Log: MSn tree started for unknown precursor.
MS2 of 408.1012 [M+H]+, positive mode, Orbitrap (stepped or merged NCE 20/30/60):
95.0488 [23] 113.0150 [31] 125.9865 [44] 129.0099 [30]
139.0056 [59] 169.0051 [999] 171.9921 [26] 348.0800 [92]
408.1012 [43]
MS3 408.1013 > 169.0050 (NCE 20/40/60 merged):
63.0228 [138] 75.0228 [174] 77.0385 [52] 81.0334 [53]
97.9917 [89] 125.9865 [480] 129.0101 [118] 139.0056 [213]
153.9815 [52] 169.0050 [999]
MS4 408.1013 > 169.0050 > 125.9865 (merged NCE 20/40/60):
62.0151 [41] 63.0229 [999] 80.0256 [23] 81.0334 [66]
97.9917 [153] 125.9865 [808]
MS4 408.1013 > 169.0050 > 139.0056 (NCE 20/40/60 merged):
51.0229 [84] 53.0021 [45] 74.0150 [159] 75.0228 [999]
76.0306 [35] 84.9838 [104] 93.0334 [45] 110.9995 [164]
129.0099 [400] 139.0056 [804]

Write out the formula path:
C20H20ClFNO5+ -(C12H14FNO3)-> C8H6ClO2+ -(C2H3O)-> C6H3ClO+
Question: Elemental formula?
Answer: C20H19ClFNO5
Question: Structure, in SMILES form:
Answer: COC(=O)C1CC(Oc2ccccc2F)CN1C(=O)c1cc(Cl)ccc1OC
